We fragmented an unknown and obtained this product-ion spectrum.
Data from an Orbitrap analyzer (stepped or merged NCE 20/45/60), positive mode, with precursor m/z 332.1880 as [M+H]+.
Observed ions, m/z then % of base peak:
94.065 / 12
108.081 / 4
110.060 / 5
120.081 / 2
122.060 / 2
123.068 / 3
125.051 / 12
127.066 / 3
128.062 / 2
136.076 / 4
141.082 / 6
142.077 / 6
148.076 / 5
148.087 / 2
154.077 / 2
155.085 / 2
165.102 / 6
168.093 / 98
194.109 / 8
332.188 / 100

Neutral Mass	331.1808
Fragments	194.109 C10H13FN3+, 168.093 C8H11FN3+, 165.102 C9H13N2O+, 148.076 C9H10NO+, 142.077 C6H9FN3+, 125.051 C6H6FN2+, 110.060 C6H8NO+, 94.065 C6H8N+
Formula	C17H22FN5O
Rdbe	9
Smiles	Cc1nc(C)c(F)c(N2CCN(Cc3ccn(C)c(=O)c3)CC2)n1
Name	4-{[4-(5-fluoro-2,6-dimethylpyrimidin-4-yl)piperazin-1-yl]methyl}-1-methyl-1,2-dihydropyridin-2-one
